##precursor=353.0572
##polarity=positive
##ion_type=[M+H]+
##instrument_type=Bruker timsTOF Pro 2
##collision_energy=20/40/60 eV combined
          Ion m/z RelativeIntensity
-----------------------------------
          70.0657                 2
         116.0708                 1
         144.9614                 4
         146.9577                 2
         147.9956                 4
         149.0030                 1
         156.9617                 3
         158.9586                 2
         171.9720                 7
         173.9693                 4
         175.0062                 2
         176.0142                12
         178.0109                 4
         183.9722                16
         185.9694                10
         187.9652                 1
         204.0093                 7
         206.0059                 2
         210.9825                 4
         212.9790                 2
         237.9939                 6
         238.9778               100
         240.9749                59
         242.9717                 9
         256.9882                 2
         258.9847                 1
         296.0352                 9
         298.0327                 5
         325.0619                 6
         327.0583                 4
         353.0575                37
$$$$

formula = C15H14Cl2N4O2
name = 4-[1-(3,4-dichlorophenyl)-1H-imidazole-4-carbonyl]-6-methylpiperazin-2-one
smiles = O=C(c1cn(-c2ccc(Cl)c(Cl)c2)cn1)N1CC(=O)NC(C)C1
